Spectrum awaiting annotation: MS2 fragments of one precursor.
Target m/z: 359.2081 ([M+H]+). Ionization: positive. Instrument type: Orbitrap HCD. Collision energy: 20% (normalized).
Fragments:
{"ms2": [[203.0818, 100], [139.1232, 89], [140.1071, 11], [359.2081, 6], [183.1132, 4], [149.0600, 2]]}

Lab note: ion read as [M+H]+, so M = 359.2081 - 1.0073 = 358.2008 Da.
Tolerance 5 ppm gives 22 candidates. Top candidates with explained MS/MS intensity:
C10H28FN8O3P +0.6 ppm, 97%
C19H26N4O3 +0.9 ppm, 100%
C16H27FN4O4 -2.3 ppm, 51%
C14H27ClN8O +3.3 ppm, 97%
The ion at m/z 183.1132 discriminates the candidates: C19H26N4O3 gives C9H15N2O2+, while C14H27ClN8O offers no subformula.
Most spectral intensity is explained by C19H26N4O3; it sits at +0.9 ppm with RDBE 9.
Main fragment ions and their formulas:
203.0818 C11H11N2O2+, loss of C8H16N2O
183.1132 C9H15N2O2+, loss of C10H12N2O
140.1071 C8H14NO+, loss of C11H13N3O2
139.1232 C8H15N2+, loss of C11H12N2O3
Cleavage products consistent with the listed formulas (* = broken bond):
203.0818 *C(=O)c1ccc2c(c1)NC(=O)CCN2C
183.1132 *C(=O)NCC(C)N1CCCCC1=O
140.1071 *CC(C)N1CCCCC1=O
Identification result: 1-methyl-4-oxo-N-[2-(2-oxopiperidin-1-yl)propyl]-2,3,4,5-tetrahydro-1H-1,5-benzodiazepine-7-carboxamide (C19H26N4O3) with SMILES CC(CNC(=O)c1ccc2c(c1)NC(=O)CCN2C)N1CCCCC1=O.
